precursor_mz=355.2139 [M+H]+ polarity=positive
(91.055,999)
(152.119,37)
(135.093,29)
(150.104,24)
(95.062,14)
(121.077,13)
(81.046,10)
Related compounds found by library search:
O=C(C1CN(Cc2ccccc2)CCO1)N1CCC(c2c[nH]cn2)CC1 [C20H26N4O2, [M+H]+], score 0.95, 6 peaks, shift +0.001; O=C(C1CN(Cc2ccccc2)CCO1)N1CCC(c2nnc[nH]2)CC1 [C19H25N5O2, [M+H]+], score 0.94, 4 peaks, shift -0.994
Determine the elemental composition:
C20H26N4O2
Exercise: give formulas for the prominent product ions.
152.119 C8H14N3+; 91.055 C7H7+
Substructures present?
amide; tertiary amine; benzene ring; piperidine; morpholine; pyrazole
What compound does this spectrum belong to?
4-benzyl-2-[4-(1H-pyrazol-5-yl)piperidine-1-carbonyl]morpholine
Resolved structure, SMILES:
O=C(C1CN(Cc2ccccc2)CCO1)N1CCC(c2ccn[nH]2)CC1
MS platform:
Bruker timsTOF Pro 2
Collision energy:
60 eV
CCS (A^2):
188.7
